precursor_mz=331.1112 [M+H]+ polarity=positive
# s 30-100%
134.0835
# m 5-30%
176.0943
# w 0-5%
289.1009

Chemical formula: C17H18N2O3S
PRECURSOR_FORMULA: C17H19N2O3S+
Label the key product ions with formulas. 289.1009 C15H17N2O2S+; 176.0943 C10H12N2O+; 134.0835 C8H10N2+
RDBE: 10
SMILES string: O=S(=O)(c1ccc(C)cc1)N1CCN(C(C)=O)c2ccccc21
Instrument: Orbitrap ID-X
Collision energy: NCE 20
